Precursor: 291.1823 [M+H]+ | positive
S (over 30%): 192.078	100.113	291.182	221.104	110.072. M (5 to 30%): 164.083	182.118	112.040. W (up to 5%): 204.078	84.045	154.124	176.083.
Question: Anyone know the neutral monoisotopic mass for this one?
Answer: 290.1743
Question: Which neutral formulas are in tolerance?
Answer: C12H23FN4O3 (-1.4 ppm), C15H22N4O2 (+2.6 ppm), C13H27N2O3P (-3.1 ppm), C10H22F4N4O (+7.1 ppm); 12 CHNOPSFCl formulas within 10 ppm
Question: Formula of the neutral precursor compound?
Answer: C15H22N4O2
Question: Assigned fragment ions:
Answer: 221.104 C10H13N4O2+, 192.078 C9H10N3O2+, 100.113 C6H14N+
Question: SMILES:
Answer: N(C(=O)C1CC(=O)N(C(CC)CC)C1)c1nccc(C)n1
Question: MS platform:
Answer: Bruker timsTOF Pro 2
Question: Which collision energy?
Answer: 20 eV
Question: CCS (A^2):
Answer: 170.9
